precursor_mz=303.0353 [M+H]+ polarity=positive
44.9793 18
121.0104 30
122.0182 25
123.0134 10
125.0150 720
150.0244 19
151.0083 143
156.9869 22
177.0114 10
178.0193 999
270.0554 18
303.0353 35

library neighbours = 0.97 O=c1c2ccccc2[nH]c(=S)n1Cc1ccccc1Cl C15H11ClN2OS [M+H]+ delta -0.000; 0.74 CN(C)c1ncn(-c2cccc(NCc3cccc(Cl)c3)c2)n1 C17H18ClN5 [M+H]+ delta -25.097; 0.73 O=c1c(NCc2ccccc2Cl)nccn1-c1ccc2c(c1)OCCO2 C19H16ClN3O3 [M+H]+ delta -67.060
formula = C15H11ClN2OS
fragments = 178.0193 C8H6N2OS+; 125.0150 C7H6Cl+; 121.0104 C7H5S+
smiles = Clc1cccc(CSc2ccc(-c3ccco3)nn2)c1
instrument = Orbitrap ID-X
collision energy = 45% (normalized)
